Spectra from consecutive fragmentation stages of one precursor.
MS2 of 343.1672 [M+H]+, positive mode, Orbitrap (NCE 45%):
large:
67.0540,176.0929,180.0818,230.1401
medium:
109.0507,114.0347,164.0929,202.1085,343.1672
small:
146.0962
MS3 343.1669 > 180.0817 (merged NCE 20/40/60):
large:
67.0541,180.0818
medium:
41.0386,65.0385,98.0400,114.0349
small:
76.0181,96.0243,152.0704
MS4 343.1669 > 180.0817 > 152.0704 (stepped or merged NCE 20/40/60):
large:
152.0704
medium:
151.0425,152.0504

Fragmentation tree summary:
C17H20FN6O+ -(C7H9N5)-> C10H11FNO+
FORMULA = C17H19FN6O
SMILES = Cc1nc2ncnn2c(N2CCC(COc3ccc(F)cn3)C2)c1C
NAME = 2-[(1-{5,6-dimethyl-[1,2,4]triazolo[1,5-a]pyrimidin-7-yl}pyrrolidin-3-yl)methoxy]-5-fluoropyridine
